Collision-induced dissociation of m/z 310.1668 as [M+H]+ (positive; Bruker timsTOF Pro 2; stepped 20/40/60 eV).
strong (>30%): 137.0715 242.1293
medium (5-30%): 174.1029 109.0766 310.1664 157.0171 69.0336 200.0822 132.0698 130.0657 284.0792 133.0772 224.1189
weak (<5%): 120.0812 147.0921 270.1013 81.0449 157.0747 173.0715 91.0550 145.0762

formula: C17H19N5O
smiles: Cc1ccccc1-n1nccc1NC(=O)CCCn1cccn1
name: N-[1-(2-methylphenyl)-1H-pyrazol-5-yl]-4-(1H-pyrazol-1-yl)butanamide
